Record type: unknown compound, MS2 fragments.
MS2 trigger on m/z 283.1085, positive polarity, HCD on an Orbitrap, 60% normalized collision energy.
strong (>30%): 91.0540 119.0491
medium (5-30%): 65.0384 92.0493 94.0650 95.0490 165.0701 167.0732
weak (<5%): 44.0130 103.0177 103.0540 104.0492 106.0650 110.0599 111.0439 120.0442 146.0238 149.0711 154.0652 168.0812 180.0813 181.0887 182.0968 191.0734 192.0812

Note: [M+H]+ assumed; M = 283.1085 - 1.0073 = 282.1012 Da.
5 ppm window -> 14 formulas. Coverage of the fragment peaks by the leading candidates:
C9H14N8OS +0.3 ppm, 84%
C13H15FN2O4 -1.3 ppm, 87%
C7H16FN6O3P +2.4 ppm, 95%
C16H14N2O3 +2.8 ppm, 100%
C14H19O4P -3.1 ppm, 71%
Top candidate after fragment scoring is C16H14N2O3 at +2.8 ppm with RDBE 11.
The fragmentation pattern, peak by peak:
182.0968 C13H12N+, loss of C3H3NO3
180.0813 C13H10N+, loss of C3H5NO3
119.0491 C8H7O+, loss of C8H8N2O2
103.0540 C8H7+, loss of C8H8N2O3
95.0490 C6H7O+, loss of C10H8N2O2
94.0650 C6H8N+, loss of C10H7NO3
92.0493 C6H6N+, loss of C10H9NO3
91.0540 C7H7+, loss of C9H8N2O3; benzyl/tropylium
65.0384 C5H5+, loss of C11H10N2O3
Matched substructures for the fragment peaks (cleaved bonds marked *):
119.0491 *C1COc2ccccc21
95.0490 *Oc1ccccc1*
94.0650 *Nc1cccc(*)c1
92.0493 *Nc1cccc(*)c1
Annotation: NC(=O)c1cccc(NC(=O)C2COc3ccccc32)c1, C16H14N2O3
